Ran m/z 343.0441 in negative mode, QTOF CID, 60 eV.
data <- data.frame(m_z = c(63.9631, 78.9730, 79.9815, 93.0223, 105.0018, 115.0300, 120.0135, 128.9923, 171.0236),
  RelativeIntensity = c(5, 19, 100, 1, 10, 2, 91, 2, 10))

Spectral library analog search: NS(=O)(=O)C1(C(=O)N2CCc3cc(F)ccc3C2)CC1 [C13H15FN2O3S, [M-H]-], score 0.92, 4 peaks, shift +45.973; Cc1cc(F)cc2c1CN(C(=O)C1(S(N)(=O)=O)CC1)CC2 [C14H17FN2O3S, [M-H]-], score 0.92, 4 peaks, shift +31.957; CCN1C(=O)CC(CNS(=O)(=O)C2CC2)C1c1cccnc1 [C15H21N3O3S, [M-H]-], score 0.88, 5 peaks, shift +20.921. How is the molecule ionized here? [M-H]-. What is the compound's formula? C13H14ClFN4O2S. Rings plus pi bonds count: 8. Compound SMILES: O=S(=O)(NCc1cn(Cc2cccc(Cl)c2F)nn1)C1CC1. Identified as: N-({1-[(3-chloro-2-fluorophenyl)methyl]-1H-1,2,3-triazol-4-yl}methyl)cyclopropanesulfonamide.
